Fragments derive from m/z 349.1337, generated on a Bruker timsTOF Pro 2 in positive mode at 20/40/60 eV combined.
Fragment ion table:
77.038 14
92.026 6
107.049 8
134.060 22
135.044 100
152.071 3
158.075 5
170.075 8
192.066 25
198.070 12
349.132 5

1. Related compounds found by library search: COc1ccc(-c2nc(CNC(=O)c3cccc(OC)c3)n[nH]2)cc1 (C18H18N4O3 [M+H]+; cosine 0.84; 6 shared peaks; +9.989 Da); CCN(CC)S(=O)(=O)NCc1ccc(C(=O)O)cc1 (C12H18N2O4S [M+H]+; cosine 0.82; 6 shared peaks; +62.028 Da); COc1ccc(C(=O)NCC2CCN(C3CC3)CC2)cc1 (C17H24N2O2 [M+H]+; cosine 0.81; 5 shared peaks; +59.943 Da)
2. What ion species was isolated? [M+H]+
3. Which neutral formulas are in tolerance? C16H17F5N2O (+0.9 ppm), C16H20N4O3S (+2.3 ppm), C9H20F3N6O3P (-6.4 ppm); 86 CHNOPSFCl formulas within 10 ppm
4. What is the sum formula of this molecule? C16H20N4O3S
5. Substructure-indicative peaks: 135.044 = methylenedioxybenzyl or methoxybenzoyl, 77.038 = phenyl
6. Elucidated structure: O=C(CSc1n[nH]c(C(C)(C)C)n1)NC(=O)c1ccc(OC)cc1
